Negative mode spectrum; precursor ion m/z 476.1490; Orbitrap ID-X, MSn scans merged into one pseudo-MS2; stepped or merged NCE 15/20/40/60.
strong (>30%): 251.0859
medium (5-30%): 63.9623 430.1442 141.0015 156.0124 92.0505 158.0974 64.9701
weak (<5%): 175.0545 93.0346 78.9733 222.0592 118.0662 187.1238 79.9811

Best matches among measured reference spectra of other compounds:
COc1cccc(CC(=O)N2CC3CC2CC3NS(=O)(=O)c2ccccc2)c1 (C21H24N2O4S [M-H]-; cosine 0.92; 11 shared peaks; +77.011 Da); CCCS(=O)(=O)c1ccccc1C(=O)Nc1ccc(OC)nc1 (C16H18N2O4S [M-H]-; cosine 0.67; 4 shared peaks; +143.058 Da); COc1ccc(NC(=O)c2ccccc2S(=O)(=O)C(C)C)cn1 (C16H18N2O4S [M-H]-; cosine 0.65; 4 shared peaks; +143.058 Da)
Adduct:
[M+HCOO]-
Determine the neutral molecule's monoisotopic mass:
431.1515
Candidate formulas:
C16H25F4N3O4S (+1.4 ppm), C21H25N3O5S (-1.6 ppm), C14H28ClFN5O5P (+1.7 ppm), C12H24F2N7O6P (+3.3 ppm); 90 CHNOPSFCl formulas within 5 ppm
Which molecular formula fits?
C21H25N3O5S
Which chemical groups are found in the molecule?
methoxy; sulfonamide; urea; benzene ring; piperidine; pyrrolidine
Annotation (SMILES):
COc1cc(NC(=O)N2CC3CC2CC3NS(=O)(=O)c2ccccc2)cc(OC)c1
